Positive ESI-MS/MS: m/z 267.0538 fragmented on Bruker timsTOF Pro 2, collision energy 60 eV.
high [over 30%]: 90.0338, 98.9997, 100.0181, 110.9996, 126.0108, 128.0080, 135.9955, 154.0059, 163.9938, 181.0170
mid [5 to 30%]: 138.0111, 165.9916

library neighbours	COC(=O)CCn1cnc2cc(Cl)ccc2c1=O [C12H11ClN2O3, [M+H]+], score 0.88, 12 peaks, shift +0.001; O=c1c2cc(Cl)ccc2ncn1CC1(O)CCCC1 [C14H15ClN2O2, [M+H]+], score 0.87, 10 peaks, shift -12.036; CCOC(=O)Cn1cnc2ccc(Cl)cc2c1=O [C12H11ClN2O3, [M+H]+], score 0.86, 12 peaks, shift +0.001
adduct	[M+H]+
formula	C12H11ClN2O3
groups	ester, methoxy, benzene ring, pyrimidine, aryl chloride
smiles	COC(=O)CCn1cnc2ccc(Cl)cc2c1=O
